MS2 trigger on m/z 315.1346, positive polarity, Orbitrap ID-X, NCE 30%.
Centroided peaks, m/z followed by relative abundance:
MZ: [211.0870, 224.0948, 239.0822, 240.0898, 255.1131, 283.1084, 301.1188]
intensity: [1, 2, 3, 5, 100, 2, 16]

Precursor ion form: [M+H]+. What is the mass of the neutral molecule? 314.1267. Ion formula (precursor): C17H19N2O4+. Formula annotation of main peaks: 301.1188 C16H17N2O4+, 255.1131 C15H15N2O2+, 240.0898 C14H12N2O2+. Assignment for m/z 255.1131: C15H15N2O2+. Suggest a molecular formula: C17H18N2O4. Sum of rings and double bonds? 10. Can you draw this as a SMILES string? c1(OC)cc2[nH]c3cnc(C(=O)OC)c(CC)c3c2cc1OC. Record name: DMCM.
